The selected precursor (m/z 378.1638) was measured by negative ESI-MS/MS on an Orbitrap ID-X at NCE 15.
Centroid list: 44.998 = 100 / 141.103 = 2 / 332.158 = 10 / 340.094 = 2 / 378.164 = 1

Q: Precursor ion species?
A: [M+HCOO]-
Q: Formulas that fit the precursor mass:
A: C18H21F2N3O (+1.0 ppm), C12H23N5O6 (+2.3 ppm), C8H22F3N9S (-4.5 ppm); 17 CHNOPSFCl formulas within 5 ppm
Q: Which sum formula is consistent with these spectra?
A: C18H21F2N3O
Q: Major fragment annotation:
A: 332.158 C18H20F2N3O-
Q: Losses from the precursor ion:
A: CH2O2 (formic acid from the adduct) to 332.158
Q: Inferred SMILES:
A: CC(C)(C)NC(=O)N1CCn2cccc2C1c1ccc(F)c(F)c1
